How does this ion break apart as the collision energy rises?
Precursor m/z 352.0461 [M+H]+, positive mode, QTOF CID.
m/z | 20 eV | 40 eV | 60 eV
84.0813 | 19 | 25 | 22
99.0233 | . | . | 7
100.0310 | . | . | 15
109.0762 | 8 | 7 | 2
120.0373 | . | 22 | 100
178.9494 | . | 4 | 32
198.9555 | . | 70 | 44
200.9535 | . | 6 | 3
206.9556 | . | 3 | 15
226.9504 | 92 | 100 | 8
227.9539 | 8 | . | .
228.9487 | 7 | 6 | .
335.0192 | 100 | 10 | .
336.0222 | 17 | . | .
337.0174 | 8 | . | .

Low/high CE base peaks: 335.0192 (C15H13BrFN2O+) / 120.0373 (C8H5F+).
Formula: C15H15BrFN3O
Smiles: NC1(c2noc(C=Cc3cc(Br)ccc3F)n2)CCCC1
Name: 1-{5-[2-(5-bromo-2-fluorophenyl)ethenyl]-1,2,4-oxadiazol-3-yl}cyclopentan-1-amine
